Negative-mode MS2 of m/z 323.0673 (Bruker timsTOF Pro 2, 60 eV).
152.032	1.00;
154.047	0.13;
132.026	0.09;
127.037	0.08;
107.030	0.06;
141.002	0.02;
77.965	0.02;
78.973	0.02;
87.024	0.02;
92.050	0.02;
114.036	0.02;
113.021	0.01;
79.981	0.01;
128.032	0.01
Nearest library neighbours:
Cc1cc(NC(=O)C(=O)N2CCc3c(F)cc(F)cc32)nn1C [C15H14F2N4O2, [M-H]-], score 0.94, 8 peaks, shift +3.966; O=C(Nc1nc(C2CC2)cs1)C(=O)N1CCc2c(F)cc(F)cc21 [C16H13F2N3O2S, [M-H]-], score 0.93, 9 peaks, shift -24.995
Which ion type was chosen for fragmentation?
[M-H]-
Which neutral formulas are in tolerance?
C15H14F2N2O2S (+0.5 ppm), C18H13FN2OS (+4.1 ppm), C15H11F3N2O3 (+7.4 ppm), C11H10F2N8S (+8.8 ppm); 90 CHNOPSFCl formulas within 10 ppm
Provide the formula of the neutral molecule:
C15H14F2N2O2S
Which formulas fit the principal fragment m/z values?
154.047 C8H6F2N-, 152.032 C8H4F2N-, 132.026 C8H3FN-, 127.037 C7H5F2-, 107.030 C7H4F-
From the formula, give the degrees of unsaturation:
9
Report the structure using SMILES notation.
NS(=O)(=O)c1ccccc1CN1CCc2c(F)cc(F)cc21
